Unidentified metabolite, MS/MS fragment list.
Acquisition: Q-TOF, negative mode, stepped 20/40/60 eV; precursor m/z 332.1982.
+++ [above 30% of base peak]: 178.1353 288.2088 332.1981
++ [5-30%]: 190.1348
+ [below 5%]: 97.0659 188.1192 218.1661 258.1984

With [M-H]- as the ion type, we get M = 332.1982 + 1.0073 = 333.2055.
Of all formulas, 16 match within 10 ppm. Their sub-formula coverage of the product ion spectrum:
C18H27N3O3 +0.7 ppm, 100%
C16H32NO4P -4.3 ppm, 100%
C17H32ClNO3 -4.8 ppm, 100%
Parsimony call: C18H27N3O3 (+0.7 ppm, RDBE 7) beats C16H32NO4P, which covers the fragments equally but needs more heteroatom kinds.
Interpretation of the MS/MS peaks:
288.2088 C17H26N3O-, loss of carbon dioxide (CO2)
258.1984 C16H24N3-, loss of C2H2O3
190.1348 C11H16N3-, loss of C7H10O3
178.1353 C10H16N3-, loss of C8H10O3
97.0659 C6H9O-, loss of C12H17N3O2
Possible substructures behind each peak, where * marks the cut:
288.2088 *C12CCOCC1CN(c1nc(C(C)(C)C)nc(C)c1C)C2
178.1353 *N(*)c1nc(C(C)(C)C)nc(C)c1C
This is rac-(3aR,7aR)-2-(2-tert-butyl-5,6-dimethylpyrimidin-4-yl)-octahydropyrano[3,4-c]pyrrole-7a-carboxylic acid (C18H27N3O3): Cc1nc(C(C)(C)C)nc(N2CC3COCCC3(C(=O)O)C2)c1C
